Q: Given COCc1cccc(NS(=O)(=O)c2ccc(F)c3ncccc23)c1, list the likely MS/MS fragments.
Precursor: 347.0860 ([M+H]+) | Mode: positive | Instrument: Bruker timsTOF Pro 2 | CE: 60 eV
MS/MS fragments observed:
mass: 106.0651 | i: 10 | assignment: C7H8N+; mass: 127.0419 | i: 29; mass: 147.0481 | i: 100; mass: 204.0805 | i: 8; mass: 222.0718 | i: 12; mass: 229.0762 | i: 7; mass: 248.0748 | i: 9; mass: 249.0813 | i: 11
